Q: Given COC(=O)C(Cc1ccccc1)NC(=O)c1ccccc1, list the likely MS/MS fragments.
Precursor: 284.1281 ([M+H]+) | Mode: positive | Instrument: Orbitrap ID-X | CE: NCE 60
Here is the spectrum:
53.038  6; 77.038  10 [C6H5+]; 95.049  36; 105.033  100 [C7H5O+].
